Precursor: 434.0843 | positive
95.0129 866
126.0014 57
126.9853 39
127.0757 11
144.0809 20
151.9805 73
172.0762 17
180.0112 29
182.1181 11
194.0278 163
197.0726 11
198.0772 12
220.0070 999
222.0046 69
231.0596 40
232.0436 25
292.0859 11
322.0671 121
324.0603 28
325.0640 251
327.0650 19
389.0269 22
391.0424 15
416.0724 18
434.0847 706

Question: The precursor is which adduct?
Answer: [M+H]+
Question: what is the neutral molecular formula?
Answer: C19H19N3O5S2
Question: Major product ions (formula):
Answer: 325.0640 C17H13N2O3S+; 220.0070 C10H6NO3S+; 95.0129 C5H3O2+
Question: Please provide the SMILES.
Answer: Cc1ccc(S(=O)(=O)N(C)C)cc1NC(=O)c1ccc(NC(=O)c2ccco2)s1
Question: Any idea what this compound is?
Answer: N-(5-{[5-(dimethylsulfamoyl)-2-methylphenyl]carbamoyl}thiophen-2-yl)furan-2-carboxamide
Question: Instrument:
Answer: Bruker timsTOF Pro 2
Question: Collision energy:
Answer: stepped 20/40/60 eV
Question: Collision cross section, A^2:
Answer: 203.5
